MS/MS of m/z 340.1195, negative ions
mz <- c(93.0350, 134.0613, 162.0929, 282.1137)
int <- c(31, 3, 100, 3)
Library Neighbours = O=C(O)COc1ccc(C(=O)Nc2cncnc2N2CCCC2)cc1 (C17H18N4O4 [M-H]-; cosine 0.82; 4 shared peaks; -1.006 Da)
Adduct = [M-H]-
Neutral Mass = 341.1263
Formula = C19H19NO5
Fragments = 162.0929 C10H12NO-; 134.0613 C8H8NO-; 93.0350 C6H5O-
Rdbe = 11
Groups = carboxylic acid, amide, phenol, benzene ring
Smiles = CC1CCN(C(=O)c2ccc(OCC(=O)O)cc2)c2c(O)cccc21
Name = 2-[4-(8-hydroxy-4-methyl-1,2,3,4-tetrahydroquinoline-1-carbonyl)phenoxy]acetic acid
Instrument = Bruker timsTOF Pro 2
Collision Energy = 40 eV
Ccs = 175.1
